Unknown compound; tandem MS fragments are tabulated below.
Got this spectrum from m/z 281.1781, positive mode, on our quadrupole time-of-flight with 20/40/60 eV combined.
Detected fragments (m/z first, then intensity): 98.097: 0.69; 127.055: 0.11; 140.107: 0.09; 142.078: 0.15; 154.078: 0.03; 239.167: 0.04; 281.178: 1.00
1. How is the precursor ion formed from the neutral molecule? [M+H]+
2. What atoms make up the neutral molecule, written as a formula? C14H21FN4O
3. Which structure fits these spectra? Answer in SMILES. CCc1ncnc(NCC2CCN(C(C)=O)CC2)c1F
